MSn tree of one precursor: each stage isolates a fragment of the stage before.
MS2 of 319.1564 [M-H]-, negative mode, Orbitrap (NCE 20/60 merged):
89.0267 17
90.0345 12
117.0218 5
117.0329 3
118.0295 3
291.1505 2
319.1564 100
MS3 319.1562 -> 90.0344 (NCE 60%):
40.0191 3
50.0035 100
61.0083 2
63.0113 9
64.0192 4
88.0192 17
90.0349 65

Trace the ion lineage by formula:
C19H19N4O- -(C13H15N3O)-> C6H4N-
FORMULA: C19H20N4O
SMILES: Cc1ccccc1C1CCN(C(=O)c2ccc3n[nH]nc3c2)CC1
